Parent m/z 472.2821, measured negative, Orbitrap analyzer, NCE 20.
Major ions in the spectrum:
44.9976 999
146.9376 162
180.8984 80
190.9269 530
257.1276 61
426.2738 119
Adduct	[M+HCOO]-
Formula	C25H37N3O3
Smiles	c1ccc(CC(NC(=O)C2CCC(C(C)C)CC2)C(=O)N2CCC(C(N)=O)CC2)cc1
